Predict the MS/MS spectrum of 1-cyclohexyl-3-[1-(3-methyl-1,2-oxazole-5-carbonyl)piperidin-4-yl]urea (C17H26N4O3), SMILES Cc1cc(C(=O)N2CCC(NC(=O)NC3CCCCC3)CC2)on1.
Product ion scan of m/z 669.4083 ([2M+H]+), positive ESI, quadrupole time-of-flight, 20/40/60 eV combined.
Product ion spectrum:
100.112 [5]
193.098 [74]
210.125 [100]
254.092 [5]
335.209 [64]
